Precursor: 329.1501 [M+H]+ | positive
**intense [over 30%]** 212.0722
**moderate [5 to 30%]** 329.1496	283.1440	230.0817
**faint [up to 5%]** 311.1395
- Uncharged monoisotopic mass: 328.1423
- Provide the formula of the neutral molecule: C18H20N2O4
- NEUTRAL_LOSSES: CH2O2 (formic acid (or H2O + CO)) to 283.1440
- Structure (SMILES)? CCCC(NC(=O)c1cccc(OCc2cccnc2)c1)C(=O)O
- Instrument: Bruker timsTOF Pro 2
- CE: 20 eV
- Collision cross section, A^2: 173.5
